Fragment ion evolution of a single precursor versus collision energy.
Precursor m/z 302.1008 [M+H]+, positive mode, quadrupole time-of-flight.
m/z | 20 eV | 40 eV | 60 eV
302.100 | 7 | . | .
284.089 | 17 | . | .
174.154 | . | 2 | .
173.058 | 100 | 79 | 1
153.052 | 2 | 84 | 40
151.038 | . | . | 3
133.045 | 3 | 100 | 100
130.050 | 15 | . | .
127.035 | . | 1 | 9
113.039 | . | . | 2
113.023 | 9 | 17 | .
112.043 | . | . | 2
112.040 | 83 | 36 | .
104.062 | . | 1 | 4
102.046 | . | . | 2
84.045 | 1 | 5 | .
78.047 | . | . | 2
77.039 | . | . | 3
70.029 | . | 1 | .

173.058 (C9H8F3+) rules the low-energy spectrum, and 133.045 (C9H6F+) rules the high-energy one.
1. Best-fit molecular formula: C14H14F3NO3
2. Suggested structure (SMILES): CC(NC(=O)C1CC1C(=O)O)c1ccc(C(F)(F)F)cc1
